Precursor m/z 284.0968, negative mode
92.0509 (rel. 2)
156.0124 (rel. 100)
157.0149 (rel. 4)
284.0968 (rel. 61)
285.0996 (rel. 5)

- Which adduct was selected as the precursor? [M-H]-
- Formula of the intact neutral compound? C13H19NO4S
- If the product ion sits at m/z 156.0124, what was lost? C7H12O2
- Functional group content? carboxylic acid; sulfonamide; benzene ring
- Molecular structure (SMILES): CC(C)(C)C(CC(=O)O)NS(=O)(=O)c1ccccc1
- Instrument: Bruker timsTOF Pro 2
- Energy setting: 20 eV
- Collision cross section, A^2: 162.1
